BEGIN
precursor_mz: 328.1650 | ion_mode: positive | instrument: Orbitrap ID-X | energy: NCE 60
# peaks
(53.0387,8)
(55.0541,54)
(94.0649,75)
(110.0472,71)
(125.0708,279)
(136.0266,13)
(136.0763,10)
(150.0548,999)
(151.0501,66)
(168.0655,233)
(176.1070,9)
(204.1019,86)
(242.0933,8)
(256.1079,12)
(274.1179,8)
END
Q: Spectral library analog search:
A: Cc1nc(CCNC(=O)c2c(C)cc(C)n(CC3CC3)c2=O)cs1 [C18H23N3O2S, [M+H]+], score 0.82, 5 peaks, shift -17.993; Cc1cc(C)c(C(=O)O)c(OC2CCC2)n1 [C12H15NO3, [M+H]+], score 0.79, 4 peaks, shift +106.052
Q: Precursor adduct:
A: [M+H]+
Q: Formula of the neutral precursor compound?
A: C18H21N3O3
Q: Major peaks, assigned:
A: 204.1019 C12H14NO2+; 150.0548 C8H8NO2+; 125.0708 C6H9N2O+
Q: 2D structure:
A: COc1ccc(NC(=O)c2c(C)cc(C)n(CC3CC3)c2=O)cn1
Q: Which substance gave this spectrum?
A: 1-(cyclopropylmethyl)-N-(6-methoxypyridin-3-yl)-4,6-dimethyl-2-oxo-1,2-dihydropyridine-3-carboxamide
